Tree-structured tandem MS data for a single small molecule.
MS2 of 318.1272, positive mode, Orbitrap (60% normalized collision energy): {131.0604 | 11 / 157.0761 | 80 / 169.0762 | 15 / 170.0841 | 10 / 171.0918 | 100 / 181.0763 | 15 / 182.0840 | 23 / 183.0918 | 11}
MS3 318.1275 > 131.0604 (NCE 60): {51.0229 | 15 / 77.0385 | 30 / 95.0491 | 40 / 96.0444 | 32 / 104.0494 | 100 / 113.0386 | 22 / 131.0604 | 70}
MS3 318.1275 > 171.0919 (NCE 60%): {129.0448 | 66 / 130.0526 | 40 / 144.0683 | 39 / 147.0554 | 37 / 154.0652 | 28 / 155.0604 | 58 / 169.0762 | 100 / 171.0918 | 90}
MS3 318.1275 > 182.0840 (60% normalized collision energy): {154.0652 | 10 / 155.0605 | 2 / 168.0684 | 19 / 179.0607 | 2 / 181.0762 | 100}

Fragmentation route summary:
C16H20N3O2S+ -(C8H13NO2S)-> C8H7N2+
C16H20N3O2S+ -(C5H9NO2S)-> C11H11N2+
C16H20N3O2S+ -(C4H10NO2S)-> C12H10N2+
1. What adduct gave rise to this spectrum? [M+H]+
2. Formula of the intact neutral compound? C16H19N3O2S
3. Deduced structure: O=S(=O)(C1CC1)N1CCC(c2ccc3cccnc3n2)CC1
